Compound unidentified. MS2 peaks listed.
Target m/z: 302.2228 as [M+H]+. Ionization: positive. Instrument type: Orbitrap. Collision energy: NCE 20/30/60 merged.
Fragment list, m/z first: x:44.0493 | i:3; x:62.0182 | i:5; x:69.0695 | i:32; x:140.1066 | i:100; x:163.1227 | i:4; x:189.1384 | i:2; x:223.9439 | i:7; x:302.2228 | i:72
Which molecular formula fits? C18H27N3O
Elucidated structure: O=C(NCCN1CCN(c2ccccc2)CC1)C1CCCC1
